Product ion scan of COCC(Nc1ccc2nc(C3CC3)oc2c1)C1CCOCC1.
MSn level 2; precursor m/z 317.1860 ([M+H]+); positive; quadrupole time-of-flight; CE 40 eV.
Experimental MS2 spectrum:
67.055 9 C5H7+
77.039 33 C6H5+
79.055 19 C6H7+
80.050 23 C5H6N+
81.071 39 C6H9+
83.050 36 C5H7O+
91.055 31 C7H7+
93.070 31 C7H9+
108.045 7
111.081 16 C7H11O+
148.063 6 C8H8N2O+
173.071 10 C10H9N2O+
174.079 47 C10H10N2O+
175.087 100 C10H11N2O+
185.071 14 C11H9N2O+
187.087 92 C11H11N2O+
200.096 6 C12H12N2O+
213.103 7 C13H13N2O+
285.160 7 C17H21N2O2+
317.188 16 C18H25N2O3+
Collision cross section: 181.1
